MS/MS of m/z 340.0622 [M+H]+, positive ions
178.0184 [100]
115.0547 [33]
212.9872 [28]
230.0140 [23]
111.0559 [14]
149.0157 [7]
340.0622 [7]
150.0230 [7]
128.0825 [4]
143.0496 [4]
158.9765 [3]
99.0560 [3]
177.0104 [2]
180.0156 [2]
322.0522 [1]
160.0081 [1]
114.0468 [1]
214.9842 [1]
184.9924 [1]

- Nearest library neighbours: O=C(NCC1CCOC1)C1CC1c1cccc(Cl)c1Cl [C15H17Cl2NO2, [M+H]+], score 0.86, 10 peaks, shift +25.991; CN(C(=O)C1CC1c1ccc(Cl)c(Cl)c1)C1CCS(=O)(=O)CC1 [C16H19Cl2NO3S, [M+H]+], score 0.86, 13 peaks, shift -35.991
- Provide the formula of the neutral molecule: C15H15Cl2N3O2
- What's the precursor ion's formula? C15H16Cl2N3O2+
- Proposed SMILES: Cc1noc(CCNC(=O)C2CC2c2cccc(Cl)c2Cl)n1
- Which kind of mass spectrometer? Bruker timsTOF Pro 2
- Energy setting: 20/40/60 eV combined
- Collision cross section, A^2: 176.6
